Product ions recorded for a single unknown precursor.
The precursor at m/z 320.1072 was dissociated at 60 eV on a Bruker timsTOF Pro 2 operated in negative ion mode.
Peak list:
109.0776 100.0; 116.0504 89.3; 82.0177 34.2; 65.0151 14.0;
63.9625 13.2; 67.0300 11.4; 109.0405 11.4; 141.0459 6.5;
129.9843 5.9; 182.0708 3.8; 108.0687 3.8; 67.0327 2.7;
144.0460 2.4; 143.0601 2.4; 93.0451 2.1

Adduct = [M-H]-
Formula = C15H19N3O3S
Smiles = CC(C)n1cnc(S(=O)(=O)Nc2ccccc2C=CCO)c1
